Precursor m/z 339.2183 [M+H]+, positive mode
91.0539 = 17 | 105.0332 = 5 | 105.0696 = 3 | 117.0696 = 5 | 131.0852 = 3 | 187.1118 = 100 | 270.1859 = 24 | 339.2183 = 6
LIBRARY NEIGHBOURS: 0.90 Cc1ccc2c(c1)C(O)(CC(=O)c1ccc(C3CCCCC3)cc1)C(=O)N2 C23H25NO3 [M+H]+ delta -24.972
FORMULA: C20H26N4O
PRECURSOR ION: C20H27N4O+
DIAGNOSTIC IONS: 105.0332 = benzoyl; 91.0539 = benzyl/tropylium
SMILES: O=C(c1ccc(C2CCCCC2)cc1)N1CCCC(n2ccnn2)C1
INSTRUMENT: Orbitrap ID-X
COLLISION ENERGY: merged NCE 20/30/60
